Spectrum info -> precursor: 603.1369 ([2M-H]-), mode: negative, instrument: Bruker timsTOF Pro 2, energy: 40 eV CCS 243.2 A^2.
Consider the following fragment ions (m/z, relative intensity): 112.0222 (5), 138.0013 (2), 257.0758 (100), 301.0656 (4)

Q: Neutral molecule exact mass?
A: 302.0725
Q: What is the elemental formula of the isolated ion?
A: C30H27N4O6S2-
Q: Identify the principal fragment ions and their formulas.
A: 257.0758 C14H13N2OS-, 112.0222 C5H6NS-
Q: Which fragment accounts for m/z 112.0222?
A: C5H6NS-
Q: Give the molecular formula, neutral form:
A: C15H14N2O3S
Q: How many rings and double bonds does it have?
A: 10
Q: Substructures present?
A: carboxylic acid; amide; benzene ring; thiazole
Q: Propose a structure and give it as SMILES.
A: n1c(CC(=O)N2CC(C(=O)O)c3ccccc32)csc1C
